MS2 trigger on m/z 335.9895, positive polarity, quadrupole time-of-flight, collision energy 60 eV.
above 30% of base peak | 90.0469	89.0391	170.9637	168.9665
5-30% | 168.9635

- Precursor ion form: [M+H]+
- what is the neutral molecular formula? C11H14BrNO4S
- Can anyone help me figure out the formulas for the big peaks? 168.9635 C7H6Br+; 90.0469 C7H6+; 89.0391 C7H5+
- rdbe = 5
- Putative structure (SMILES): c1cc(C)c(Br)c(S(=O)(=O)N(C)CCC(=O)O)c1
